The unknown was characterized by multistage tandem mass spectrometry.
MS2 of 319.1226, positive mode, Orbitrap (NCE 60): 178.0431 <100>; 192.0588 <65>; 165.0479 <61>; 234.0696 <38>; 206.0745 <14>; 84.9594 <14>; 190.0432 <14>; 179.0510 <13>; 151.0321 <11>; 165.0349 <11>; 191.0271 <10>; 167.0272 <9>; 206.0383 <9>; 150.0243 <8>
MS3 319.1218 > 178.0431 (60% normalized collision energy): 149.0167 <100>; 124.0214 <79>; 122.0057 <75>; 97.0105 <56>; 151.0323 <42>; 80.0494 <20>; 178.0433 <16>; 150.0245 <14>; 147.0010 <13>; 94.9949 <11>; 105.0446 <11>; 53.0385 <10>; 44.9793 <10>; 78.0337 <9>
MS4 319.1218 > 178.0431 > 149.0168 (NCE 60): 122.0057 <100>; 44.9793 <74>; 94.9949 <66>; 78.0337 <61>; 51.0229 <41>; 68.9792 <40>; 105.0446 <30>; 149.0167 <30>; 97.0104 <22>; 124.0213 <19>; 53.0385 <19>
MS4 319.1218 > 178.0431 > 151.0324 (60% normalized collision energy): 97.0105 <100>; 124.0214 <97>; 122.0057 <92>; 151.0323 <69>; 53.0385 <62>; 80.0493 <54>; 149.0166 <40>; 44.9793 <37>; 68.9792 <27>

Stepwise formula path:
C15H19N4O2S+ -(C7H11NO2)-> C8H8N3S+ -(CH3N)-> C7H5N2S+
C15H19N4O2S+ -(C7H11NO2)-> C8H8N3S+ -(CHN)-> C7H7N2S+
adduct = [M+H]+
formula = C15H18N4O2S
name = N-cyclopropyl-4-{7-methylthieno[3,2-d]pyrimidin-4-yl}morpholine-2-carboxamide
smiles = O=C(NC1CC1)C1CN(c2ncnc3c(C)csc23)CCO1
